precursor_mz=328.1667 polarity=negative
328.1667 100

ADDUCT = [M-H]-
FORMULA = C18H23N3O3
INSTRUMENT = Orbitrap ID-X
COLLISION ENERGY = NCE 20
